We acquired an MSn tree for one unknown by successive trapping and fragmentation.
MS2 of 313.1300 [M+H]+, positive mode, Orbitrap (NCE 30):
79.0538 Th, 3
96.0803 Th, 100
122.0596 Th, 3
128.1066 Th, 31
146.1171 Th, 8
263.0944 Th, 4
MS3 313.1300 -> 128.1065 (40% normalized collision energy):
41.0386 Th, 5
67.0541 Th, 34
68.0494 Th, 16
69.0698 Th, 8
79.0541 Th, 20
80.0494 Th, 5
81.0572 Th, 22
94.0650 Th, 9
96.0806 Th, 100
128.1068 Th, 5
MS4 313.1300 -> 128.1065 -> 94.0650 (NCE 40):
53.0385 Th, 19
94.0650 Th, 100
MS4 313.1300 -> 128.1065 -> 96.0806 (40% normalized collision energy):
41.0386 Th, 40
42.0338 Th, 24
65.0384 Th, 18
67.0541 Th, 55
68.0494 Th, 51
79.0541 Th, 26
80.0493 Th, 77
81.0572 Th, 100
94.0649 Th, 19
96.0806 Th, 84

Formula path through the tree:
C15H22ClN2O3+ -(C8H8ClNO2)-> C7H14NO+ -(CH6O)-> C6H8N+
C15H22ClN2O3+ -(C8H8ClNO2)-> C7H14NO+ -(CH4O)-> C6H10N+
FORMULA: C15H21ClN2O3
SMILES: COCC1(O)CCN(C(=O)Nc2ccc(Cl)cc2C)CC1
